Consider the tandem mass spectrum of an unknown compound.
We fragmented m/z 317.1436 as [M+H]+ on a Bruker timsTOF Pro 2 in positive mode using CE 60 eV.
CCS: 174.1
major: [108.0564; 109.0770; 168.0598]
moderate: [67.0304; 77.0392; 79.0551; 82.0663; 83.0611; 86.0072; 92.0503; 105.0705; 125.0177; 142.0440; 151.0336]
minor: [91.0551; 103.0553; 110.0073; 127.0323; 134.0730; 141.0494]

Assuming [M+H]+, subtracting the adduct gives 317.1436 - 1.0073 = 316.1363 Da for the neutral.
43 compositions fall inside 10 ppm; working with C16H20N4OS (+1.7 ppm; RDBE 9).
Going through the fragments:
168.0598 C7H10N3S+, loss of C9H11NO
125.0177 C5H5N2S+, loss of C11H16N2O
108.0564 C5H6N3+, loss of C11H15NOS
105.0705 C8H9+, loss of C8H12N4OS
86.0072 C3H4NS+, loss of C13H17N3O
Substructure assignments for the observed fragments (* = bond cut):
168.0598 *C(C)Sc1nc(C)cc(N)n1
125.0177 *Sc1nc(*)cc(C)n1
108.0564 *c1nc(C)cc(N)n1
105.0705 *CCc1ccccc1
Note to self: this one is Cc1cc(N)nc(SC(C)C(=O)NCCc2ccccc2)n1, C16H20N4OS.
